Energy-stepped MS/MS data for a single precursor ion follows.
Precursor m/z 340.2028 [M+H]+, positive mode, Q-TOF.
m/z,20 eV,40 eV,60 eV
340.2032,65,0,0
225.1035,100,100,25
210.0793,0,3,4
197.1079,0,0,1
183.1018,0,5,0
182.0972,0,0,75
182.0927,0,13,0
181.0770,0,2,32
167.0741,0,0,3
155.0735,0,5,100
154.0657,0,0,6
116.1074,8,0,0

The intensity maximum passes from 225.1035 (C14H13N2O+) at low energy to 155.0735 (C11H9N+) at high energy.
Q: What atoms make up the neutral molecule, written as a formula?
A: C20H25N3O2
Q: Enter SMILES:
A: CC(NC(=O)N(C)CC1(CO)CC1)c1ccc(-c2ccncc2)cc1
